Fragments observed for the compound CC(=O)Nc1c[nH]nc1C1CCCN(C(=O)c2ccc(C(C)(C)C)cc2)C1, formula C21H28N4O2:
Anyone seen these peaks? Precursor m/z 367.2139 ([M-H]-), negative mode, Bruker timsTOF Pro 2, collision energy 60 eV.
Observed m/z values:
95.0487	193
108.0211	999
132.0580	310
136.0885	991
148.0533	187
148.0873	183
150.0675	186
178.0989	534
